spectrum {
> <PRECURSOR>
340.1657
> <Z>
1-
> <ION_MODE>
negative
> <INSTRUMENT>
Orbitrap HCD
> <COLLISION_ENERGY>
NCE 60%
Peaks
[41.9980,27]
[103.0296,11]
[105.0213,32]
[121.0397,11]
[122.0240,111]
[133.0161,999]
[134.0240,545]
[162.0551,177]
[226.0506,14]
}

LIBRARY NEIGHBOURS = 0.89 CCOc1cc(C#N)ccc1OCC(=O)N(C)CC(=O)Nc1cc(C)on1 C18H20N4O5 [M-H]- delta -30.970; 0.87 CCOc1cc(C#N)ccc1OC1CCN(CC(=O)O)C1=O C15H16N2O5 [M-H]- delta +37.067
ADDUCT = [M-H]-
FORMULA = C19H23N3O3
FRAGMENTS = 162.0551 C9H8NO2-, 105.0213 C6H3NO-
RDBE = 10
SMILES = CCCCOc1ccc(C=NNC(=O)c2cccnc2)cc1OCC
